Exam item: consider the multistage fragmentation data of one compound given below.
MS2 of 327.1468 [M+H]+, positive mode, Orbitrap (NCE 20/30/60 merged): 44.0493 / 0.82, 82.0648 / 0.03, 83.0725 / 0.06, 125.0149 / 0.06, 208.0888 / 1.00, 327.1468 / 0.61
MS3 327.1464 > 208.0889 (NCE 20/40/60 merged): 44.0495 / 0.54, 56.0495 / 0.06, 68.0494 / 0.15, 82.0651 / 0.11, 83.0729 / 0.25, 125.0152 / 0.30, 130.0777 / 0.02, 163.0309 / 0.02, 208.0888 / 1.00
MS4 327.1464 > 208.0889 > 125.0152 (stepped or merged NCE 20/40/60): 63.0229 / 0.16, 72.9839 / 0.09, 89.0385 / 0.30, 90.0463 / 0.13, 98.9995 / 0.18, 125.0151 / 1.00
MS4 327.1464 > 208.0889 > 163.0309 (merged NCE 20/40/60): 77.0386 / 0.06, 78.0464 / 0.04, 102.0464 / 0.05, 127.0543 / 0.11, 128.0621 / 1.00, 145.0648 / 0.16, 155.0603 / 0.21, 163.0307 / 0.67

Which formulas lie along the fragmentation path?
C16H24ClN2O3+ -(C4H9NO3)-> C12H15ClN+ -(C5H9N)-> C7H6Cl+
C16H24ClN2O3+ -(C4H9NO3)-> C12H15ClN+ -(C2H7N)-> C10H8Cl+
Question: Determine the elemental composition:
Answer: C16H23ClN2O3
Question: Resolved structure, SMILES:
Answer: COC(=O)NCCOC(c1cccc(Cl)c1)C1CCCNC1
